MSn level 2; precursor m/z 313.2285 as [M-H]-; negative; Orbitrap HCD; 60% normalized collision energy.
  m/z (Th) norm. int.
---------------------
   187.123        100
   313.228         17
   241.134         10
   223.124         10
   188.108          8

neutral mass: 314.2358
formula: C20H30N2O
precursor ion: C20H29N2O-
class: Organonitrogen compounds / N-arylamides
groups: amide, pyridine
name: N-{1H,2H,3H,5H,6H,7H,8H-CYCLOPENTA[B]QUINOLIN-9-YL}-2-PROPYLPENTANAMIDE
smiles: C1CCc2c1nc1c(c2NC(=O)C(CCC)CCC)CCCC1
